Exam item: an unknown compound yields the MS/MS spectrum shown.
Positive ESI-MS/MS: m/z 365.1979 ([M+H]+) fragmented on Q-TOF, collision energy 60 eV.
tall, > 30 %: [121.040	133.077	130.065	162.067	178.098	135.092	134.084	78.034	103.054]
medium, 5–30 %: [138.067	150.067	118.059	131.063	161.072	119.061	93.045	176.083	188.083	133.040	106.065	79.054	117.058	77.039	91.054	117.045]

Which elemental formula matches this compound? C21H24N4O2. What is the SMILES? CC1CN(c2ccc(C(=O)NC(C)c3ccc(C#N)cc3)cn2)CC(C)O1.
